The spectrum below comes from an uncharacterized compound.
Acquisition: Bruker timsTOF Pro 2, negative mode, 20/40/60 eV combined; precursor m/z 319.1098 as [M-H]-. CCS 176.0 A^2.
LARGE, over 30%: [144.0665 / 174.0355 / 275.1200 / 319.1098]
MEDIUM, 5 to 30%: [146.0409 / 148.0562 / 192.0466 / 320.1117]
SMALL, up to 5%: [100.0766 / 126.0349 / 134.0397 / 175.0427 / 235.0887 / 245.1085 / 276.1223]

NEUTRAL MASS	320.1172
FRAGMENTS	275.1200 C15H16FN2O2-; 146.0409 C9H5FN-; 144.0665 C6H10NO3-
FORMULA	C16H17FN2O4
GROUPS	carboxylic acid; amide; benzene ring; indole; morpholine; aryl fluoride
SMILES	O=C(O)CC1CN(C(=O)Cc2c[nH]c3cc(F)ccc23)CCO1
NAME	2-{4-[2-(6-fluoro-1H-indol-3-yl)acetyl]morpholin-2-yl}acetic acid
